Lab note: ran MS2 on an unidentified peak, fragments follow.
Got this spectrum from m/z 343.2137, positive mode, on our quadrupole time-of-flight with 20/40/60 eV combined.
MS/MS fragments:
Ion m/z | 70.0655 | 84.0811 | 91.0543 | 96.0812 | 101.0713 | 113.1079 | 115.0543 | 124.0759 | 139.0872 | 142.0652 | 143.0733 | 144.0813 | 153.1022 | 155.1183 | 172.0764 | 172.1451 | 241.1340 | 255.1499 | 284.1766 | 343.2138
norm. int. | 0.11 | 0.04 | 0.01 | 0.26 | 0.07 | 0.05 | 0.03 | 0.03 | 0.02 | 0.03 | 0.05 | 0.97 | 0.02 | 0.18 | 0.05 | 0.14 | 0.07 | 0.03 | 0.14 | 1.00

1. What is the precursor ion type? [M+H]+
2. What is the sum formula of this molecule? C19H26N4O2
3. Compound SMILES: CNC(=O)CN1CCC(NC(=O)Cc2c[nH]c3cc(C)ccc23)CC1
